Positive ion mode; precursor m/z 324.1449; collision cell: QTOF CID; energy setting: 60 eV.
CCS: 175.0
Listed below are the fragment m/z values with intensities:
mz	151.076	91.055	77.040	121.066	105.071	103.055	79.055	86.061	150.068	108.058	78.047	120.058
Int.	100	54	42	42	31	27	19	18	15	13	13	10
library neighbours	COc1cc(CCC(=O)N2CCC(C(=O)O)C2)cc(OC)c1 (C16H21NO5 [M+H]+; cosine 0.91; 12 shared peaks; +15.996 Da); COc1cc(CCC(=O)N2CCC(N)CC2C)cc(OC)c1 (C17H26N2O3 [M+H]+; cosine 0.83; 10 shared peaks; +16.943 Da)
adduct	[M+H]+
neutral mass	323.1369
formula	C16H21NO6
diagnostic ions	91.055 = benzyl/tropylium; 77.040 = phenyl
name	4-[3-(3,5-dimethoxyphenyl)propanoyl]morpholine-2-carboxylic acid
smiles	COc1cc(CCC(=O)N2CCOC(C(=O)O)C2)cc(OC)c1
